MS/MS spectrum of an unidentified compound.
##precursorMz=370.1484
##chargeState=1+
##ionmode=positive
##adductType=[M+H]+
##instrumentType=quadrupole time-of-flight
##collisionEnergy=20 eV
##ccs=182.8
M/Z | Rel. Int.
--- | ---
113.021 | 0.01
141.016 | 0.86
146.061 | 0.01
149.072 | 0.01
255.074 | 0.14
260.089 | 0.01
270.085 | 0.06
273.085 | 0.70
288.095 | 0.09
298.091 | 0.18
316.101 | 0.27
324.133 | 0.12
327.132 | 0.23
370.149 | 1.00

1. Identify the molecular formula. C19H17F2N5O
2. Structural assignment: c1(F)ccc(F)cc1C(=O)Nc1c(C)cccc1-c1nnnn1C1CC1C
